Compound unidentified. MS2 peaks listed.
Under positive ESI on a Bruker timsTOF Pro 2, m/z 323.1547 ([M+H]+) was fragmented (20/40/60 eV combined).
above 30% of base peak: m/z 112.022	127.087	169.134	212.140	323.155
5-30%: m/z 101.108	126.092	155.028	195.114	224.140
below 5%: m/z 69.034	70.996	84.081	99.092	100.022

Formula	C15H22N4O2S
Smiles	s1c(CNC(=O)N2CCCN(C(=O)C3CC3)CC2)cnc1C
